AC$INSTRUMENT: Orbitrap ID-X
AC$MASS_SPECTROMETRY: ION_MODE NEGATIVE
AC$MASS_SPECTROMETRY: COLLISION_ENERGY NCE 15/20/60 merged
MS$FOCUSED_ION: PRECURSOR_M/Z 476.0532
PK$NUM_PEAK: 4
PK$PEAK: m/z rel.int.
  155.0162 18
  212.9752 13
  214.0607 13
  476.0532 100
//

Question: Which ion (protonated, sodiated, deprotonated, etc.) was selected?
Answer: [M+Cl]-
Question: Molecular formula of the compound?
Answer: C18H23N3O4S3
Question: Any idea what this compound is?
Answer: 1-{[4-(DIMETHYLCARBAMOYL)THIOPHEN-2-YL]SULFONYL}-N-[(THIOPHEN-2-YL)METHYL]PIPERIDINE-4-CARBOXAMIDE
Question: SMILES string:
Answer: CN(C)C(=O)c1csc(S(=O)(=O)N2CCC(C(=O)NCc3cccs3)CC2)c1
